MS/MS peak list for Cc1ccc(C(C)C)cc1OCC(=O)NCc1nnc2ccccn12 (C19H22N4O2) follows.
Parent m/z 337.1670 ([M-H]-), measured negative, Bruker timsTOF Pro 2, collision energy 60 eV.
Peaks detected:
major [30-100%]:
149.097 [C10H13O-]
moderate [5-30%]:
118.041 [C6H4N3-]	133.065 [C9H9O-]	134.073 [C7H8N3-]
minor [0-5%]:
91.030	172.039
Ion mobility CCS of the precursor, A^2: 180.0
